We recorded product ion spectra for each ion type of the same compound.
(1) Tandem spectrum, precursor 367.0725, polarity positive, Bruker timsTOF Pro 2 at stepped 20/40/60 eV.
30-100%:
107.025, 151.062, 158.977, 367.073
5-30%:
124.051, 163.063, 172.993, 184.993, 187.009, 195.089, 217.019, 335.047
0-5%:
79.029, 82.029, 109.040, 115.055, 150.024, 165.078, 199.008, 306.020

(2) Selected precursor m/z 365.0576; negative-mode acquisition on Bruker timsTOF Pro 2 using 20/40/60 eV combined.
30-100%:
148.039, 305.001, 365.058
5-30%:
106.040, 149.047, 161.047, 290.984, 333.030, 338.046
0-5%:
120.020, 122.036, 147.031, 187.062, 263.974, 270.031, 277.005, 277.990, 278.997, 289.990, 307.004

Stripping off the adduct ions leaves 366.0652 from 367.0725 as [M+H]+, 366.0649 from 365.0576 as [M-H]-.
Question: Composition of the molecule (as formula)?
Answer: C16H16Cl2N4O2
Question: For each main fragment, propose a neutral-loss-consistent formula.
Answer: from the [M-H]- precursor, 333.030 C15H11Cl2N4O-, 305.001 C13H7Cl2N4O-, 290.984 C12H5Cl2N4O-, 161.047 C7H5N4O-, 149.047 C6H5N4O-
Question: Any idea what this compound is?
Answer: N-[1-(3,4-dichlorophenyl)-3-methoxypropyl]-3-methyl-[1,2]oxazolo[5,4-d]pyrimidin-4-amine
Question: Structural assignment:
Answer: COCCC(Nc1ncnc2onc(C)c12)c1ccc(Cl)c(Cl)c1
